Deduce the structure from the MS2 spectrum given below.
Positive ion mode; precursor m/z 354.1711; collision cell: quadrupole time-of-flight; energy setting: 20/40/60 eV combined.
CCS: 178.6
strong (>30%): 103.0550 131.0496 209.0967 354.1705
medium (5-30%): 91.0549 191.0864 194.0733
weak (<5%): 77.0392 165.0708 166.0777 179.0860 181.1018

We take [M+H]+, so the intact neutral weighs 354.1711 - 1.0073 = 353.1638 Da.
How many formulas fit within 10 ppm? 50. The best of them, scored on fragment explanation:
C21H23NO4 +3.2 ppm, 100%
C19H20FN5O -3.9 ppm, 100%
C11H22ClF2N9 -4.7 ppm, 66%
C21H24ClN3 -5.8 ppm, 100%
C14H20FN7O3 +7.5 ppm, 97%
Fragment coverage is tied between C21H23NO4 and C21H24ClN3; the assignment is C21H23NO4 (+3.2 ppm, RDBE 11).
Sub-formulas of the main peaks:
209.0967 C15H13O+, loss of C6H11NO3
191.0864 C15H11+, loss of C6H13NO4
131.0496 C9H7O+, loss of C12H17NO3
103.0550 C8H7+, loss of C13H17NO4
91.0549 C7H7+, loss of C14H17NO4; benzyl/tropylium
77.0392 C6H5+, loss of C15H19NO4; phenyl
Give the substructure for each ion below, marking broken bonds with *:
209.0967 *C(=O)c1ccccc1CCc1ccccc1
131.0496 *CCc1ccccc1C(*)=O
103.0550 *CCc1ccccc1
91.0549 *Cc1ccccc1
So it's O=C(O)CC1CN(C(=O)c2ccccc2CCc2ccccc2)CCO1, which fits C21H23NO4.
